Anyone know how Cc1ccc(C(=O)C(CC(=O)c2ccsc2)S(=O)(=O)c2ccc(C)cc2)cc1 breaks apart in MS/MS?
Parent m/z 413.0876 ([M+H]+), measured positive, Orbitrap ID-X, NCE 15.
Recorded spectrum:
Dominant (over 30%): 139.0212 [C7H7OS+] / 257.0628 [C15H13O2S+]
Intermediate (5 to 30%): 110.9899 [C5H3OS+] / 119.0491 [C8H7O+] / 173.0597 [C11H9O2+] / 229.0681 [C14H13OS+]
